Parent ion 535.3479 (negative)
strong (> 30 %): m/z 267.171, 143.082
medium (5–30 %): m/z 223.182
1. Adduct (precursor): [2M-H]-
2. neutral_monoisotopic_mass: 268.1787
3. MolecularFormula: C14H24N2O3
4. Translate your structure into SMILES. O=C(O)CN1CCN(C(=O)CCC2CCCC2)CC1
5. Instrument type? Bruker timsTOF Pro 2
6. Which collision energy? 60 eV
7. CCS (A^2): 241.1
